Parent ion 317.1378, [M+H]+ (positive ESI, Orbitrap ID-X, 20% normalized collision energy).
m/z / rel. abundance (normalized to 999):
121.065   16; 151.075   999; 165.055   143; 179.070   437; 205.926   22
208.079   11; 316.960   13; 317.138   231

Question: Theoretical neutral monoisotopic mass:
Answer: 316.1311
Question: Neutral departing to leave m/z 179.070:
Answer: C8H10O2
Question: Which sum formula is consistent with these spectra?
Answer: C18H20O5
Question: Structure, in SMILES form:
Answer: COc1ccc(CC(=O)c2ccc(OC)c(OC)c2)cc1OC
Question: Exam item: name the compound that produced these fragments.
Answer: 1,2-bis(3,4-dimethoxyphenyl)ethanone
